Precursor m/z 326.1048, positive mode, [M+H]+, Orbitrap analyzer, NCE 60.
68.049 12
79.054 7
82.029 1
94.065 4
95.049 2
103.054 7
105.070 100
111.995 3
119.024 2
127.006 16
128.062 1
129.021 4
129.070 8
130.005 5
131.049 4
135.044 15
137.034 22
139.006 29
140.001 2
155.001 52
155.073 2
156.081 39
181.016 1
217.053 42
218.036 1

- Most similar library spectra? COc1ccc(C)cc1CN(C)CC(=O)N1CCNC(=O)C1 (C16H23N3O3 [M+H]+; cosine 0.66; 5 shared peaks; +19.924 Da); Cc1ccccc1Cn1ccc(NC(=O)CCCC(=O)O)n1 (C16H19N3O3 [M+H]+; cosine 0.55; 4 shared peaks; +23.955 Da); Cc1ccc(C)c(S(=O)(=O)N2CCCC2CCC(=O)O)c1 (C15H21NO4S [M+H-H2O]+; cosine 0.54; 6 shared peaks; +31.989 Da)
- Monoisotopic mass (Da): 325.0982
- Neutral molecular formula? C18H16ClN3O
- Which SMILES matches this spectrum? O=C(CC(c1ccccc1)n1cccc1)Nc1ccc(Cl)nc1
- Chemical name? EiM08-39230
